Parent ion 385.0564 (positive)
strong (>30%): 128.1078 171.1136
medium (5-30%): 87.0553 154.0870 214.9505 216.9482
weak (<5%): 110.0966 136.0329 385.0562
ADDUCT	[M+H]+
NEUTRAL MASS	384.0485
FORMULA	C16H18BrFN2O3
FRAGMENTS	214.9505 C8H5BrFO+, 171.1136 C8H15N2O2+, 128.1078 C7H14NO+, 87.0553 C3H7N2O+
SMILES	c1(Br)cc2c(cc1F)OCC2NC(=O)N1CCOCC2(CC2)C1
INSTRUMENT	Bruker timsTOF Pro 2
COLLISION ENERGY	20 eV
CCS	177.2
